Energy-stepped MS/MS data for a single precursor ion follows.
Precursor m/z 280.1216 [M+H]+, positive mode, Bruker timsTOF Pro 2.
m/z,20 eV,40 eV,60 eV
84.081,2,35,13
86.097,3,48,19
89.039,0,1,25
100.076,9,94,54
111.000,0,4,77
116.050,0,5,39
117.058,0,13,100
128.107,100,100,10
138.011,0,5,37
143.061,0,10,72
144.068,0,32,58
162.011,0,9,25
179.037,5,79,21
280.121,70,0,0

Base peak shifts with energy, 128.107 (C7H14NO+) first, then 117.058 (C8H7N+) at the top of the ramp.
Fragments: 179.037 C9H8ClN2+, 162.011 C9H5ClN+, 144.068 C9H8N2+, 143.061 C9H7N2+, 138.011 C7H5ClN+, 128.107 C7H14NO+, 117.058 C8H7N+, 116.050 C8H6N+
Formula: C14H18ClN3O
Smiles: N#Cc1ccc(Cl)cc1NCCN1CCCOCC1
